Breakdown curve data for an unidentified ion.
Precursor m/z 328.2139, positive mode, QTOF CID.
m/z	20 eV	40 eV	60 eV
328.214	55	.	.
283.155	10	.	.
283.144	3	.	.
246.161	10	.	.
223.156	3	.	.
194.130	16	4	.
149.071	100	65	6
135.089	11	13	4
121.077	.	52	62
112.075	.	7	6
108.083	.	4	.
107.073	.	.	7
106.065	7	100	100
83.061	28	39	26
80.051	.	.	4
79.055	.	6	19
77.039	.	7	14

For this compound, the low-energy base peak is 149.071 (C8H9N2O+) and the high-energy base peak is 106.065 (C7H8N+).
ADDUCT: [M+H]+
FRAGMENTS: 283.155 C16H19N4O+; 194.130 C10H16N3O+; 149.071 C8H9N2O+; 121.077 C7H9N2+; 106.065 C7H8N+; 83.061 C4H7N2+; 77.039 C6H5+
FORMULA: C18H25N5O
SMILES: CCN1C(=O)CC(CNCc2cccnc2C)C1c1nccn1C
